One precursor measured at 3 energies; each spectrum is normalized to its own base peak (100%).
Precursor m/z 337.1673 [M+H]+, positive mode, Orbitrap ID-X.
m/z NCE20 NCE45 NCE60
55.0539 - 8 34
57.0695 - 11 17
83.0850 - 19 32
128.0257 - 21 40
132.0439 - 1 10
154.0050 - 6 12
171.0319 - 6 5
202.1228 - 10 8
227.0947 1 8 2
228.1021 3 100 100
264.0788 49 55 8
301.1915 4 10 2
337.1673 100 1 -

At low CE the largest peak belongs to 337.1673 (C18H26ClN2O2+); by high CE, 228.1021 (C14H14NO2+) is largest.
Write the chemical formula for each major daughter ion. 264.0788 C14H15ClNO2+; 228.1021 C14H14NO2+; 154.0050 C7H5ClNO+; 128.0257 C6H7ClN+; 83.0850 C6H11+; 57.0695 C4H9+; 55.0539 C4H7+
Proposed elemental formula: C18H25ClN2O2
Structure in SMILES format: C(=O)(NCC(C)C)c1ccc(Cl)c(NC(=O)CC2CCCC2)c1
Putative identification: 4-chloro-3-[(cyclopentylacetyl)amino]-N-isobutylbenzamide
